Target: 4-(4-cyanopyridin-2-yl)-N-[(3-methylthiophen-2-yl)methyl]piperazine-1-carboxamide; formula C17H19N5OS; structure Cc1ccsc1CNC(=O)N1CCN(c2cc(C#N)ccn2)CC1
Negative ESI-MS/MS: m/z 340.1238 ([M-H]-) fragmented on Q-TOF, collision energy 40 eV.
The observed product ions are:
Tall (above 30% of base peak)	118.041 / 187.098
Medium (5-30%)	91.030 / 105.047 / 118.044 / 132.055 / 132.061 / 133.058 / 133.062
Short (below 5%)	70.995
